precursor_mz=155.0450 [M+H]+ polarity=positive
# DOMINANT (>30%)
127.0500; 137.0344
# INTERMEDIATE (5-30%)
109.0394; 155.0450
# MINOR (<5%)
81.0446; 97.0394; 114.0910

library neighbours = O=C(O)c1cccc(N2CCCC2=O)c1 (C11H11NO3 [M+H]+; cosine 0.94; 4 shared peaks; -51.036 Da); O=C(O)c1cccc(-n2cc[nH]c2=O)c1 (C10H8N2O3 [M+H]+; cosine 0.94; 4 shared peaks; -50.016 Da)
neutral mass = 154.0378
candidate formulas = C4H8F2N2S (+0.6 ppm), C6H6N2O3 (-0.8 ppm)
formula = C6H6N2O3
instrument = Orbitrap ID-X
collision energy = NCE 20
